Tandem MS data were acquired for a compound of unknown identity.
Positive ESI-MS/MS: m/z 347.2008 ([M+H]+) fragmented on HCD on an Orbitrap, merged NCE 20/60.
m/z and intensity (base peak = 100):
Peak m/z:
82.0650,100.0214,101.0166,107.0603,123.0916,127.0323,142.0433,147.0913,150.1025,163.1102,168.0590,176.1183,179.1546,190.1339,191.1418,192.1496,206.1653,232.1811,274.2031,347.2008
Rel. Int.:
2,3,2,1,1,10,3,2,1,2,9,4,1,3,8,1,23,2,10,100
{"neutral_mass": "346.1940", "formula": "C17H26N6S", "rdbe": "8", "smiles": "Cc1nsc(N2CCN(c3nc(C(C)(C)C)nc(C)c3C)CC2)n1", "name": "2-tert-butyl-4,5-dimethyl-6-[4-(3-methyl-1,2,4-thiadiazol-5-yl)piperazin-1-yl]pyrimidine"}
